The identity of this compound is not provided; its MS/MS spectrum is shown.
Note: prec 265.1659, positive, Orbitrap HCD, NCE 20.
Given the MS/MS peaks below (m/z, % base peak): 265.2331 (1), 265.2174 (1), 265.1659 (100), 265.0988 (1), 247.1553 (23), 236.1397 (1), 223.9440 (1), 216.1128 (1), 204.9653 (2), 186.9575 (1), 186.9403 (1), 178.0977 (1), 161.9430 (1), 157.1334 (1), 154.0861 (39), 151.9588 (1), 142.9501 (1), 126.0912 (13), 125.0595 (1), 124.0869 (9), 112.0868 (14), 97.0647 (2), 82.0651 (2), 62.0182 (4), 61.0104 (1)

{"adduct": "[M+H]+", "formula": "C13H20N4O2", "smiles": "C1OCCC2CNCC12C(=O)Nc1cnn(C)c1C"}
